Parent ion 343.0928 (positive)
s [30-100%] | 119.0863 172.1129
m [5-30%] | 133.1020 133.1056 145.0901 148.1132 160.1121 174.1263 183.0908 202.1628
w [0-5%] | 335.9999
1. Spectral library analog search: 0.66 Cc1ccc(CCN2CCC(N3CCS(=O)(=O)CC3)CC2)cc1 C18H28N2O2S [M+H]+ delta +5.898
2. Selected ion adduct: [M+H]+
3. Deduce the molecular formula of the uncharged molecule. C15H16F2N2O3S
4. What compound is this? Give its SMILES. CC1CN(S(=O)(=O)c2ccccc2-c2ccno2)CCC1(F)F
5. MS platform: Bruker timsTOF Pro 2
6. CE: 40 eV
7. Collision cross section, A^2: 191.8
